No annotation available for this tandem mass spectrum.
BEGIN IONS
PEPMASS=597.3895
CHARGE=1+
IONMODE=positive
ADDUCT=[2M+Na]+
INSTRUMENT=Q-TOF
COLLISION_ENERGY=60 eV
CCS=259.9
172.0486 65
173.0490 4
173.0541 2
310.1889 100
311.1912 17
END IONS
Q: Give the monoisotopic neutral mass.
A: 287.1998
Q: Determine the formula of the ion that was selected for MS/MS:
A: C34H50N6NaO2+
Q: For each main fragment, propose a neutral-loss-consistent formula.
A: 310.1889 C17H25N3NaO+, 172.0486 C7H7N3NaO+
Q: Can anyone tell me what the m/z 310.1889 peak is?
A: C17H25N3NaO+
Q: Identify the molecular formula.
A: C17H25N3O
Q: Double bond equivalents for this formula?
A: 7
Q: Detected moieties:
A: amide
Q: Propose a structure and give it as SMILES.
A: Cc1ccc(C(=O)N2CC3(CCCCC3)C2C(C)C)nn1
